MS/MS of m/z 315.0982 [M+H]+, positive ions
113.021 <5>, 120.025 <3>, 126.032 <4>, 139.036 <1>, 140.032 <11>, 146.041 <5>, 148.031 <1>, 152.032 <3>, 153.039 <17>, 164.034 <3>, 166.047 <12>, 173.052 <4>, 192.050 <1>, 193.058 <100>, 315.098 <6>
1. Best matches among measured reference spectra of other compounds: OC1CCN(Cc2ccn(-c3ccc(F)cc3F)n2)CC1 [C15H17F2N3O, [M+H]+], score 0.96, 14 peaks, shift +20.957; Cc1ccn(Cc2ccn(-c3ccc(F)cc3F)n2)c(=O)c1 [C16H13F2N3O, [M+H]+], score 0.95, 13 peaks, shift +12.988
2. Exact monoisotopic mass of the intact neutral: 314.0901
3. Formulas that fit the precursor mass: C8H16ClFN6O4 (+1.2 ppm), C14H16F2N2O2S (+2.8 ppm), C7H13F3N8OS (+7.7 ppm); 60 CHNOPSFCl formulas within 10 ppm
4. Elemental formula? C14H16F2N2O2S
5. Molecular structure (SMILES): CC(C)CS(=O)(=O)Cc1ccn(-c2ccc(F)cc2F)n1
6. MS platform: Bruker timsTOF Pro 2
7. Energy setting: 20/40/60 eV combined
8. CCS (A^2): 168.9
